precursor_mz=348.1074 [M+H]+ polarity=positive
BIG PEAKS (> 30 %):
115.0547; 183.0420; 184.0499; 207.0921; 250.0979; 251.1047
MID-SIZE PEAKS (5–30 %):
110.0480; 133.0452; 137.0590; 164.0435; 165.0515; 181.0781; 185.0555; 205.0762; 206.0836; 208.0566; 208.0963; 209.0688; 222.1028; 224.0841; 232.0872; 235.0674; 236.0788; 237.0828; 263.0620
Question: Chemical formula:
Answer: C16H12F3N5O
Question: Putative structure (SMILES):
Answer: O=C(NC1(C(F)(F)F)CCc2ccccc21)c1ccn2nnnc2c1
Question: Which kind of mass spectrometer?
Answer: Bruker timsTOF Pro 2
Question: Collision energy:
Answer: 40 eV
Question: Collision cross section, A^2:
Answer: 180.8
